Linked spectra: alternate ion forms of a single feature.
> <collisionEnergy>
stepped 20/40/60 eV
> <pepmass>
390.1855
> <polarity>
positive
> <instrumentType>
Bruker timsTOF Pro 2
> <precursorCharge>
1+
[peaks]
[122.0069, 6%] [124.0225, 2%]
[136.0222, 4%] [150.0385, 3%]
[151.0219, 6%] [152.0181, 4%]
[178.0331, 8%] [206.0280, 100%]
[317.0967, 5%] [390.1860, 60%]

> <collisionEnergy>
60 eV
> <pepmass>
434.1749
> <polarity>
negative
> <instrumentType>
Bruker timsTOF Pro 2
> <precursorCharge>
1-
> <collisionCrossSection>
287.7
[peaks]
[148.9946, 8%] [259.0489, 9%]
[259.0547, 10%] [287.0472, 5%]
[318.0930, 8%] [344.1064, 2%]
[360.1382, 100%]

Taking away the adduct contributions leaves 389.1782 from 390.1855 as [M+H]+, 389.1767 from 434.1749 as [M+HCOO]-.
FORMULA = C20H27N3O3S
FRAGMENTS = from the [M+H]+ precursor, 317.0967 C16H17N2O3S+; 206.0280 C10H8NO2S+; 178.0331 C9H8NOS+; 151.0219 C8H7OS+; 122.0069 C6H4NS+
SMILES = CC(C)N(C)C(=O)C1CCN(C(=O)c2ccc3c(c2)NC(=O)CCS3)CC1
NAME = N-methyl-1-(4-oxo-2,3,4,5-tetrahydro-1,5-benzothiazepine-7-carbonyl)-N-(propan-2-yl)piperidine-4-carboxamide
